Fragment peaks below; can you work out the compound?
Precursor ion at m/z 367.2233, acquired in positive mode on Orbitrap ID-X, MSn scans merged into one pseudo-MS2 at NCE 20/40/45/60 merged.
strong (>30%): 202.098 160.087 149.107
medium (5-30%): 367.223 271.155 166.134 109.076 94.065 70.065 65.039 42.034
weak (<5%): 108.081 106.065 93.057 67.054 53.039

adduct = [M+H]+
neutral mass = 366.2168
precursor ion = C20H27N6O+
formula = C20H26N6O
smiles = Cc1nc2ccnn2c(C)c1CCC(=O)N1CCCC1c1c(C)n[nH]c1C
